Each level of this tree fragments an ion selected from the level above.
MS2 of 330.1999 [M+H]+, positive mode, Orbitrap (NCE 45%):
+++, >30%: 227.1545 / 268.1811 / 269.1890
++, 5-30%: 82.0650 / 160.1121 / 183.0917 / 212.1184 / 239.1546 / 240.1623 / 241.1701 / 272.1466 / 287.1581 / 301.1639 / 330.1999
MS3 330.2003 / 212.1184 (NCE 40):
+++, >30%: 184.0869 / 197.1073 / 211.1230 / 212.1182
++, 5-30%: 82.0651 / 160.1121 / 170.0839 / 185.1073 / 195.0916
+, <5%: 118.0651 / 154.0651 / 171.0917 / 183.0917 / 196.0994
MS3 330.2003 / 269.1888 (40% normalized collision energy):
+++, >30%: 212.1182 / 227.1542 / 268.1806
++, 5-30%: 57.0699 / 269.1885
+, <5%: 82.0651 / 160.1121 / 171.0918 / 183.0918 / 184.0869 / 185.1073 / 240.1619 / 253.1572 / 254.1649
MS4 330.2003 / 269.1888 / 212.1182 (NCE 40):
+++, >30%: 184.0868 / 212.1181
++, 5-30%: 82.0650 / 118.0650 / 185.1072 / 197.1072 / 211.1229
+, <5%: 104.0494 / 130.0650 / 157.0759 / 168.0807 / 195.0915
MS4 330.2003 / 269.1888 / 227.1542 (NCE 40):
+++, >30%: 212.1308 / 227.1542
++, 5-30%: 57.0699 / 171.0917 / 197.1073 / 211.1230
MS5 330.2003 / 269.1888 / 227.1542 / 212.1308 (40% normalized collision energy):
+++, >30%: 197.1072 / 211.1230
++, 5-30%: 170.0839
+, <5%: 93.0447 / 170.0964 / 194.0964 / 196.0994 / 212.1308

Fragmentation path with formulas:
C19H28N3S+, minus C6H14S gives C13H14N3+
C19H28N3S+, minus C2H5S gives C17H23N3+, minus C4H9 gives C13H14N3+
C19H28N3S+, minus C2H5S gives C17H23N3+, minus C2H4N gives C15H19N2+, minus CH3 gives C14H16N2+
Formula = C19H27N3S
Smiles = CCSC1=NC2(CCNCC2)N=C1c1ccc(C(C)(C)C)cc1
